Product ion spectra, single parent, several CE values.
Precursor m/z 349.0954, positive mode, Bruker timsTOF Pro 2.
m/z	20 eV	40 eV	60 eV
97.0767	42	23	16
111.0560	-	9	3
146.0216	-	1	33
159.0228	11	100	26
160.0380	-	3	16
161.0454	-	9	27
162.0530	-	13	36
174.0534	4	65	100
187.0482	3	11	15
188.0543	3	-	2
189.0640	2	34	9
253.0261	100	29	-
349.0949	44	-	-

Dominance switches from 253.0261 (C8H8F3N2O2S+) to 174.0534 (C8H7F3N+) across the collision energy range.
By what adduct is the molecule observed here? [M+H]+. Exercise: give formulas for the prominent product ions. 253.0261 C8H8F3N2O2S+; 189.0640 C8H8F3N2+; 187.0482 C8H6F3N2+; 174.0534 C8H7F3N+; 162.0530 C7H7F3N+; 160.0380 C7H5F3N+; 146.0216 C6H3F3N+; 97.0767 C5H9N2+. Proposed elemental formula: C13H15F3N4O2S. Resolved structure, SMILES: CCn1cc(S(=O)(=O)NCCc2ccc(C(F)(F)F)cn2)cn1. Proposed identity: 1-ethyl-N-{2-[5-(trifluoromethyl)pyridin-2-yl]ethyl}-1H-pyrazole-4-sulfonamide.
